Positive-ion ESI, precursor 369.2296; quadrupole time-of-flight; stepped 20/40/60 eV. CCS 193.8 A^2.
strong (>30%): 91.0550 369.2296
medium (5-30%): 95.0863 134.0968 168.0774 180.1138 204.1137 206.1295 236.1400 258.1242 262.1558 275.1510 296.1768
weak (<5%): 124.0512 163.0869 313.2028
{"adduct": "[M+H]+", "formula": "C21H28N4O2", "groups": "amide, tertiary amine, benzene ring, piperazine", "smiles": "CCc1nc(C(=O)N2CCN(Cc3ccccc3)C3(CCCCC3)C2)no1"}
